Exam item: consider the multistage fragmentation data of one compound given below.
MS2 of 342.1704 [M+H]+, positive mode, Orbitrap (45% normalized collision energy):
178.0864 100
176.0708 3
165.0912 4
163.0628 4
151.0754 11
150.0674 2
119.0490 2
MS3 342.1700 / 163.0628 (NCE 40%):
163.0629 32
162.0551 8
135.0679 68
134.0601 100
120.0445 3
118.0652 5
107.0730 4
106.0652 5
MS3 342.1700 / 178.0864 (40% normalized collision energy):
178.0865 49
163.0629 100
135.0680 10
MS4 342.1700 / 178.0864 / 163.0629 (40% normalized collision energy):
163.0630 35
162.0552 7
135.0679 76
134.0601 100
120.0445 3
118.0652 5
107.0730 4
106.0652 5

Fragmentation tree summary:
C20H24NO4+, minus C11H15O2 gives C9H9NO2+
C20H24NO4+, minus C10H12O2 gives C10H12NO2+, minus CH3 gives C9H9NO2+
{"formula": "C20H23NO4", "class": "Protoberberine alkaloids and derivatives", "name": "(+)-Corypalmine", "smiles": "COc1cc2c(cc1O)CCN1Cc3c(ccc(OC)c3OC)CC21", "reported_from": "Annona leptopetala, Guatteria friesiana, Corydalis turtschaninovii and others"}
